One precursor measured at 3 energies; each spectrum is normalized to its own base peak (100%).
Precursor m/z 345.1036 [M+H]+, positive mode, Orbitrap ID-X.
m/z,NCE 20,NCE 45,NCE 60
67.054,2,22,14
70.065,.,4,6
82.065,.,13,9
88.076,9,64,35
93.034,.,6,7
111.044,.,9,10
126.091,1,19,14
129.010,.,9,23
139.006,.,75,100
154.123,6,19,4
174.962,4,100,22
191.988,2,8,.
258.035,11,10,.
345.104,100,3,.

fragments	258.035 C11H13ClNO2S+; 174.962 C6H4ClO2S+; 154.123 C9H16NO+; 126.091 C7H12NO+; 88.076 C4H10NO+; 82.065 C5H8N+; 67.054 C5H7+
formula	C15H21ClN2O3S
smiles	O=S(=O)(NCC1(N2CCOCC2)CCC1)c1ccccc1Cl
